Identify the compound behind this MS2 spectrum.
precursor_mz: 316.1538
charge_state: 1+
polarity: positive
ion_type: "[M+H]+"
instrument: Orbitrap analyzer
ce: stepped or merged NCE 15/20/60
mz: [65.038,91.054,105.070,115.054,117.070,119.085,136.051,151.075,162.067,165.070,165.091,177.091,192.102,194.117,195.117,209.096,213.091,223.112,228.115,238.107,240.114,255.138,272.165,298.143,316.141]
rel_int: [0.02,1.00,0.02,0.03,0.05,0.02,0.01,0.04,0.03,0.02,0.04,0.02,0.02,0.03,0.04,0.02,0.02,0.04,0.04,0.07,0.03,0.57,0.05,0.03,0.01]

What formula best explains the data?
C18H21NO4
Suggested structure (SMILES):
COc1ccc(CCNC(=O)OCc2ccccc2)cc1OC
